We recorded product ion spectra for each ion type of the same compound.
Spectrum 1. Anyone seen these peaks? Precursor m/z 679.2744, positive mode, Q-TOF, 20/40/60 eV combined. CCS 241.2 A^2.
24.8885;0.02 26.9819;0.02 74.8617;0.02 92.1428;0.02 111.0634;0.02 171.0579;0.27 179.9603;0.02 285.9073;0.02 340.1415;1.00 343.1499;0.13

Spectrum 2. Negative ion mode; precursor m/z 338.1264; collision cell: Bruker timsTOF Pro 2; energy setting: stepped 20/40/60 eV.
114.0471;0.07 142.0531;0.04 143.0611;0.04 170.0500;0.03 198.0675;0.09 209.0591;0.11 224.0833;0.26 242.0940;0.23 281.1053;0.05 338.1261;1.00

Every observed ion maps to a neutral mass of 339.1336 from 679.2744 as [2M+H]+, 339.1337 from 338.1264 as [M-H]-.
Molecular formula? C17H17N5O3. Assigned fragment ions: from the [M-H]- precursor, 242.0940 C13H12N3O2-; 224.0833 C13H10N3O-; 198.0675 C11H8N3O-; 143.0611 C9H7N2-. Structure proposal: [nH]1cc(C(=O)N2CC(OCc3nnc(C)o3)C2)c(-c2ccccc2)n1.
